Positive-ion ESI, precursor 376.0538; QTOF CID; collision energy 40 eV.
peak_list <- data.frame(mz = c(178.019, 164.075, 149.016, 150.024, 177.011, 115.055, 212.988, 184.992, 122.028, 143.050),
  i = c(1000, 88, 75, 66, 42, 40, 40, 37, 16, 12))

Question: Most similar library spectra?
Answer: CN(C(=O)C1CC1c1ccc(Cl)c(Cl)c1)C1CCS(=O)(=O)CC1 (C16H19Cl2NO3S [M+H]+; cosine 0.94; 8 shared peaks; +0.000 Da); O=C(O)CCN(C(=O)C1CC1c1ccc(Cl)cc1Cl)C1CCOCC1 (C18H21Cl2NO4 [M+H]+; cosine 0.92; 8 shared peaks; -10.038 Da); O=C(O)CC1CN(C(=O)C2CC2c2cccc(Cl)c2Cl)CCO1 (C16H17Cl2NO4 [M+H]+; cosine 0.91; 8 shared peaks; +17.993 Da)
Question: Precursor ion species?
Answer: [M+H]+
Question: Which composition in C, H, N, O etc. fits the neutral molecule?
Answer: C16H19Cl2NO3S
Question: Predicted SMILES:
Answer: CC1CCN(C(=O)C2CC2c2ccc(Cl)c(Cl)c2)CCS1(=O)=O
Question: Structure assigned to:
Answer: 4-[2-(3,4-dichlorophenyl)cyclopropanecarbonyl]-7-methyl-1lambda6,4-thiazepane-1,1-dione
